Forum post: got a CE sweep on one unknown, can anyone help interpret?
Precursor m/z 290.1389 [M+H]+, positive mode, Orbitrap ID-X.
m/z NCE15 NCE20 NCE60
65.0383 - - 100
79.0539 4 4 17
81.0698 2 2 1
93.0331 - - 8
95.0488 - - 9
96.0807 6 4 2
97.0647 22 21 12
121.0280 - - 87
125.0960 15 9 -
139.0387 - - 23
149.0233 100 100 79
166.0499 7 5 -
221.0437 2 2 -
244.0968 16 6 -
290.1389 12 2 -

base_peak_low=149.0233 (C8H5O3+); base_peak_high=65.0383 (C5H5+)
fragments	244.0968 C14H14NO3+, 149.0233 C8H5O3+, 125.0960 C8H13O+, 121.0280 C7H5O2+, 97.0647 C6H9O+, 79.0539 C6H7+, 65.0383 C5H5+
formula	C16H19NO4
smiles	CCOC1CC2(C1)CC2NC(=O)c1cccc(C(=O)O)c1
